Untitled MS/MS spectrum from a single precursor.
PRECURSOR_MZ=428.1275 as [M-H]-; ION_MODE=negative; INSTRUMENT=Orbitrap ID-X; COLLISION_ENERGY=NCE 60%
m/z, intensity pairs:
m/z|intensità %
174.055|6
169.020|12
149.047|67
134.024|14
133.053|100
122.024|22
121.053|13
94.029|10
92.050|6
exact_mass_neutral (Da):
429.1358
What's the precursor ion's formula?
C21H22N3O5S-
Which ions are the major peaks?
169.020 C7H7NO2S-; 149.047 C8H7NO2-; 133.053 C8H7NO-; 121.053 C7H7NO-; 94.029 C5H4NO-
What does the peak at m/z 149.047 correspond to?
C8H7NO2-
Precursor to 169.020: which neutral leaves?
C14H15N2O3
Write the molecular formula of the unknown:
C21H23N3O5S
Total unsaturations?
12
Compound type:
Benzenoids > Benzene and substituted derivatives
Functional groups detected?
amide, lactam, methoxy, sulfonamide, benzene ring, pyrrolidine
Tentative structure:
COc1ccc2c(c1)C1(CCN(S(=O)(=O)c3ccc(NC(C)=O)cc3)C1)C(=O)N2C
Annotated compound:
N-[4-({5-METHOXY-1-METHYL-2-OXO-1,2-DIHYDROSPIRO[INDOLE-3,3'-PYRROLIDIN]-1'-YL}SULFONYL)PHENYL]ACETAMIDE
